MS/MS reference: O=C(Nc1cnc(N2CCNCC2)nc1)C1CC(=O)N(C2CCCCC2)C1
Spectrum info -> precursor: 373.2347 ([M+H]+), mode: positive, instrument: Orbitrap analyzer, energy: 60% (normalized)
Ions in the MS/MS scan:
intense (over 30%): 191.0928	219.0880
moderate (5 to 30%): 55.0543	112.1121	231.0881	234.1353	248.1145
faint (up to 5%): 83.0855
